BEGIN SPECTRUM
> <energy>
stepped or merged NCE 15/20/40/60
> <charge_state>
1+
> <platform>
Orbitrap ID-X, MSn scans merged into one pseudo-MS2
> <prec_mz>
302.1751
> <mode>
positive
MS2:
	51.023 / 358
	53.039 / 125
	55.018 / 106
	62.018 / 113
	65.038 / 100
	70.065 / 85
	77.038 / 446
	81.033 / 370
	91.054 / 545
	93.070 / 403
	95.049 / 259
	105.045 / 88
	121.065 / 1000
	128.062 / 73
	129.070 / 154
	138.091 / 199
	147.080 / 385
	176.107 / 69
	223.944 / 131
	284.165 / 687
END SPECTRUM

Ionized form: [M+H]+
Formula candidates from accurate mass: C18H23NO3 (+0.1 ppm), C8H21F2N7O3 (+1.4 ppm), C11H23N7OS (-2.2 ppm), C13H23F4NO2 (+4.4 ppm); 11 CHNOPSFCl formulas within 5 ppm
Which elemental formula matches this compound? C18H23NO3
Assigned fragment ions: 284.165 C18H22NO2+, 121.065 C8H9O+, 91.054 C7H7+
Which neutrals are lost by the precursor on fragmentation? H2O (water) to 284.165
Substructure-indicative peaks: 91.054 = benzyl/tropylium, 77.038 = phenyl
SMILES: CC(O)(CNC(=O)CCCc1ccccc1)Cc1ccco1
